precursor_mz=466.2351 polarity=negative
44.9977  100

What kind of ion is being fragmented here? [M+HCOO]-. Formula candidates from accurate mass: C16H33FN7O3P (+0.6 ppm), C25H31N3O3 (+0.8 ppm), C21H35F3NO2P (+2.7 ppm); 34 CHNOPSFCl formulas within 5 ppm. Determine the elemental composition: C25H31N3O3. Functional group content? amide, aniline nitrogen, benzene ring, piperidine. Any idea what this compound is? N-CYCLOPROPYL-4-({1-[4-(DIMETHYLAMINO)BENZOYL]PIPERIDIN-3-YL}METHOXY)BENZAMIDE. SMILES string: CN(C)c1ccc(C(=O)N2CCCC(COc3ccc(C(=O)NC4CC4)cc3)C2)cc1. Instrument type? Orbitrap ID-X. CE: 15% (normalized).
